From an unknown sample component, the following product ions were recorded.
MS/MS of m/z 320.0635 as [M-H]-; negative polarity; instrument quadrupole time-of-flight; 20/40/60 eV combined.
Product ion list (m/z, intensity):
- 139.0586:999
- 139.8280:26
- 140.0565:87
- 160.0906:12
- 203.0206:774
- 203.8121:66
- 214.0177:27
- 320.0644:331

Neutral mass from [M-H]-: 320.0635 + 1.0073 = 321.0708 Da.
Formula: C12H19NO5S2, +1.0 ppm, RDBE 4 (one of 72 candidates at 10 ppm).
Peak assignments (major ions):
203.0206 C8H11O2S2-, loss of C4H7NO3
139.0586 C8H11S-, loss of C4H7NO5S
Proposed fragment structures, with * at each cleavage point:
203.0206 *S(=O)(=O)c1ccc(C(C)(C)C)s1
139.0586 *c1ccc(C(C)(C)C)s1
We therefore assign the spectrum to CC(O)C(NS(=O)(=O)c1ccc(C(C)(C)C)s1)C(=O)O, a compound of formula C12H19NO5S2.
